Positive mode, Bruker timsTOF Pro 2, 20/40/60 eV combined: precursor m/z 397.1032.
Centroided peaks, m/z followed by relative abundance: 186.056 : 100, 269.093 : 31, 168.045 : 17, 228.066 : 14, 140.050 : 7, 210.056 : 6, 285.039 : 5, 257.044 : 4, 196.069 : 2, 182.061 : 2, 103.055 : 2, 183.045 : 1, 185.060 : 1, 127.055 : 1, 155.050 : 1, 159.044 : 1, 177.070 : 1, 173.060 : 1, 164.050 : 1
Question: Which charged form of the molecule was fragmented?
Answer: [M+H]+
Question: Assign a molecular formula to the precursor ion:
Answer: C21H18FN2O3S+
Question: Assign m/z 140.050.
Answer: C10H6N+
Question: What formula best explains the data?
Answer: C21H17FN2O3S
Question: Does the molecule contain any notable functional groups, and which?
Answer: amide, thioether, benzene ring, furan, aryl fluoride
Question: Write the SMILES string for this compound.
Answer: C(Sc1ccccc1F)c1c(C(=O)Nc2c(C)noc2C)oc2ccccc12
Question: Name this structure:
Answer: N-(3,5-dimethyl-1,2-oxazol-4-yl)-3-{[(2-fluorophenyl)sulfanyl]methyl}-1-benzofuran-2-carboxamide
